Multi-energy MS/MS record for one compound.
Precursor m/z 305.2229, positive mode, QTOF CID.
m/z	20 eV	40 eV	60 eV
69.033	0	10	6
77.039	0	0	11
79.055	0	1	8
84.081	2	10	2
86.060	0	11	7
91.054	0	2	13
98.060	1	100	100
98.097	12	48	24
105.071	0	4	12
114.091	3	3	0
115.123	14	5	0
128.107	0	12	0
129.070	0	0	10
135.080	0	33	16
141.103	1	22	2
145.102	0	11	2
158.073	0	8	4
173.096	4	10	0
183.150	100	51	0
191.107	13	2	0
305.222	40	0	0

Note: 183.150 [C10H19N2O+] is the top peak at low CE, replaced by 98.060 [C5H8NO+] once the energy is high.
ADDUCT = [M+H]+
FORMULA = C18H28N2O2
SMILES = Cc1ccc(OCCCC(=O)N2CCC(N)CC2C)cc1C
